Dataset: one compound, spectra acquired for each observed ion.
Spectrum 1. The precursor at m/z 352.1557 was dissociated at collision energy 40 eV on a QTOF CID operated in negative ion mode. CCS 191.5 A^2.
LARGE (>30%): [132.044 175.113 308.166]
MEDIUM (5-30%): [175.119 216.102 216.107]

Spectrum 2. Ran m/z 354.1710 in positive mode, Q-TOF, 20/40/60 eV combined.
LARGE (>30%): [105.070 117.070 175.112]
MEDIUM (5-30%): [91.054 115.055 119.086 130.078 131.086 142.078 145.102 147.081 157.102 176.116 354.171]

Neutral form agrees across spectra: 353.1630 from 352.1557 as [M-H]-, 353.1637 from 354.1710 as [M+H]+.
1. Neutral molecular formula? C21H23NO4
2. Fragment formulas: from the [M-H]- precursor, 308.166 C20H22NO2-, 216.102 C13H14NO2-, 175.113 C12H15O-, 132.044 C8H6NO-
3. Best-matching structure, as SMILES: Cc1ccc(C2(C(=O)Nc3cccc(CC(=O)O)c3)CCOCC2)cc1
